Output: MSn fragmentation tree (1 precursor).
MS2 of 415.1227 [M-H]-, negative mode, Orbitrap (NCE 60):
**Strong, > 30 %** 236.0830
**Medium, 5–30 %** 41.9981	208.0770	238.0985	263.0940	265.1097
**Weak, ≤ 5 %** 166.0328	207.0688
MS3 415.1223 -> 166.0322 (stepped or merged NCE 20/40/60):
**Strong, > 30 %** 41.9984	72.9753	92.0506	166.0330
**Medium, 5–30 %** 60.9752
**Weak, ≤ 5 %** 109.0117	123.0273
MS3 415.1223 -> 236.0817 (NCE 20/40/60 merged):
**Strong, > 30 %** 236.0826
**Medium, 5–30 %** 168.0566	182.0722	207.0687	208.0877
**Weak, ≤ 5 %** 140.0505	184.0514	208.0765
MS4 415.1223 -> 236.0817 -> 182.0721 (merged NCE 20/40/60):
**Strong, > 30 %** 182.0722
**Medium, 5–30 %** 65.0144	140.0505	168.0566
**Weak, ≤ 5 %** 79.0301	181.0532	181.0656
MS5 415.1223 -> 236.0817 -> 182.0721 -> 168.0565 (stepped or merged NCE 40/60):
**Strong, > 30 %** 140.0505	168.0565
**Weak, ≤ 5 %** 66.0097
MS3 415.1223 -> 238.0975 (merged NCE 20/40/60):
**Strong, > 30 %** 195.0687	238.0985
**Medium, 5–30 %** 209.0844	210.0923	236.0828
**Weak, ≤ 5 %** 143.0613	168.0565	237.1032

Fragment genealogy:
C23H19N4O2S- -(C15H11N3O)-> C8H8NOS-
C23H19N4O2S- -(C9H9NOS)-> C14H10N3O- -(C3H2O)-> C11H8N3- -(CH2)-> C10H6N3-
C23H19N4O2S- -(C9H7NOS)-> C14H12N3O-
Deduce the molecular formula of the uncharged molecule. C23H20N4O2S
What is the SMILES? n12[nH]c(-c3ccccc3)cc1nc1c(c2=O)CN(C(=O)CSc2ccccc2)CC1
